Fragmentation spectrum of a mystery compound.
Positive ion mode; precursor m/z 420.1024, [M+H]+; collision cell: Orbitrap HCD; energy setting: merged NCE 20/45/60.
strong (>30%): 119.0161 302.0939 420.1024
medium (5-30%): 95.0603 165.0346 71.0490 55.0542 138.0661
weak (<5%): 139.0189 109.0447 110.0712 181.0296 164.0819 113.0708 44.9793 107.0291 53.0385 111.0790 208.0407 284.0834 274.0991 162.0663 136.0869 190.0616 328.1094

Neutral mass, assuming [M+H]+: 420.1024 - 1.0073 = 419.0951 Da.
Formula: C19H18FN3O5S, 0.0 ppm, RDBE 12 (one of 113 candidates at 5 ppm).
Fragment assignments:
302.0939 C15H13FN3O3+, loss of C4H6O2S
165.0346 C9H6FO2+, loss of C10H13N3O3S
138.0661 C6H8N3O+, loss of C13H11FO4S
119.0161 C4H7O2S+, loss of C15H12FN3O3
110.0712 C5H8N3+, loss of C14H11FO5S
109.0447 C7H6F+, loss of C12H13N3O5S; fluorobenzyl
95.0603 C5H7N2+, loss of C14H12FNO5S
55.0542 C4H7+, loss of C15H12FN3O5S
Answer: C19H18FN3O5S, Cc1nn(C2CCS(=O)(=O)C2)c(C)c1NC(=O)c1cc(=O)c2ccc(F)cc2o1
Stereochemistry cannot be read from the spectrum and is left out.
